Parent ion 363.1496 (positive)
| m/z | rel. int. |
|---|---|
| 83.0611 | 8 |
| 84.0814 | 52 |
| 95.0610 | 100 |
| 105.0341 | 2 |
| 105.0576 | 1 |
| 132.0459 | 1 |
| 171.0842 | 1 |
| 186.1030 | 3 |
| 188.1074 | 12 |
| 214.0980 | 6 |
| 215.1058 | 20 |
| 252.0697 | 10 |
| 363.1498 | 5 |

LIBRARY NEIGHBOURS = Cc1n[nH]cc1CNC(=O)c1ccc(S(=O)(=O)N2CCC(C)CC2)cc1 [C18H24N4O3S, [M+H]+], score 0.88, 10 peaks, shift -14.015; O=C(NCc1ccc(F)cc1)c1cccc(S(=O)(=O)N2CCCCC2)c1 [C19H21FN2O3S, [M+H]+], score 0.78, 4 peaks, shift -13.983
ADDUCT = [M+H]+
NEUTRAL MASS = 362.1413
CANDIDATE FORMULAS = C14H20F6N2O2 (-1.6 ppm), C17H22N4O3S (+2.9 ppm), C16H24ClFN2O4 (+4.0 ppm); 93 CHNOPSFCl formulas within 10 ppm
FORMULA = C17H22N4O3S
RDBE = 9
SMILES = Cn1nccc1CNC(=O)c1ccc(S(=O)(=O)N2CCCCC2)cc1
NAME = N-[(1-methyl-1H-pyrazol-5-yl)methyl]-4-(piperidine-1-sulfonyl)benzamide
INSTRUMENT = Bruker timsTOF Pro 2
COLLISION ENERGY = 40 eV
CCS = 200.4
